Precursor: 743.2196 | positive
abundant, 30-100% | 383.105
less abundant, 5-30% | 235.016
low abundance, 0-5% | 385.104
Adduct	[2M+Na]+
Formula	C18H20N2O4S
Precursor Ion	C36H40N4NaO8S2+
Smiles	CCOc1cccc(C(C)NS(=O)(=O)Cc2noc3ccccc23)c1
Instrument	Bruker timsTOF Pro 2
Collision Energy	stepped 20/40/60 eV
Ccs	259.7
